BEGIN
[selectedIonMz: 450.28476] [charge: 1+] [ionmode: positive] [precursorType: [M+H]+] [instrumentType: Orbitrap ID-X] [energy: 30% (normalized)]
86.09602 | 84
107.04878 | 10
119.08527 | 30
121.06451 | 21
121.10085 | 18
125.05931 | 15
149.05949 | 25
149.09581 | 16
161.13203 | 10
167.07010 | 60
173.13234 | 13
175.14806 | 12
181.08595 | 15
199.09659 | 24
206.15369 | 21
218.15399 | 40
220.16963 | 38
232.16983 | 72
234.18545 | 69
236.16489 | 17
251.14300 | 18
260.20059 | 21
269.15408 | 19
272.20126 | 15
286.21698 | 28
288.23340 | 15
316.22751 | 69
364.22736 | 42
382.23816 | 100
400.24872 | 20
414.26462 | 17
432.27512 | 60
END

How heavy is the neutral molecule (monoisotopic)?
449.2777
Neutral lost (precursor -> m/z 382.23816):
CH8O3
Neutral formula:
C25H39NO6
Sum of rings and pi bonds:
7
So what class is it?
Organoheterocyclic compounds > Isoindoles and derivatives > Isoindolines
Natural-product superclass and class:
Alkaloids; Pseudoalkaloids
Any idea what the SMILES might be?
COC(=O)C=CC(O)C(O)CCC(C)=CC1C=C(C)C(C)C2C(CC(C)C)NC(=O)C12O
What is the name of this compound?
Amiaspochalasin I
